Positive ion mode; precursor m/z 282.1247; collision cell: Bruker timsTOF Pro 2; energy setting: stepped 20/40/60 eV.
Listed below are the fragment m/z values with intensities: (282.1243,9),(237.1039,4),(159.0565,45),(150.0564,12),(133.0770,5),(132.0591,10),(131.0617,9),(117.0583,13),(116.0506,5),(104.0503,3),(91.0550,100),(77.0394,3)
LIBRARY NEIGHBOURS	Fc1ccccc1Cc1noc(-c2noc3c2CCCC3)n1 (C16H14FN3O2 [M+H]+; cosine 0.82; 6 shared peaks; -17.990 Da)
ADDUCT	[M+H]+
CANDIDATE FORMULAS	C13H16FN3O3 (-0.5 ppm), C16H15N3O2 (+3.5 ppm), C11H15F4N3O (+8.2 ppm); 21 CHNOPSFCl formulas within 10 ppm
FORMULA	C16H15N3O2
FRAGMENTS	159.0565 C9H7N2O+, 133.0770 C8H9N2+, 131.0617 C8H7N2+, 104.0503 C7H6N+, 91.0550 C7H7+
GROUPS	benzene ring
SMILES	c1ccc(Cc2noc(-c3noc4c3CCCC4)n2)cc1
